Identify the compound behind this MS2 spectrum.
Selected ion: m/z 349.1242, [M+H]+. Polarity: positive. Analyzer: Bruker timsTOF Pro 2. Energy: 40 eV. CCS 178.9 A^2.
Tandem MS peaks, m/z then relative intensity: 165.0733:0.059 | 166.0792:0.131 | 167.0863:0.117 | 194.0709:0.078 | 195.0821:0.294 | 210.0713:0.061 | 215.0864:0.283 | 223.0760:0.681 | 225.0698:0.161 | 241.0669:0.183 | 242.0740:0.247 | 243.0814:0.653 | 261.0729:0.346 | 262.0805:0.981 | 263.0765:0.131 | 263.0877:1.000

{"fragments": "263.0877 C15H13F2O2+, 262.0805 C15H12F2O2+, 243.0814 C15H12FO2+", "formula": "C19H18F2O4", "rdbe": "10", "smiles": "C1COc2cc(OC(C)(C)C(=O)O)c(-c3cccc(C(F)F)c3)cc21"}
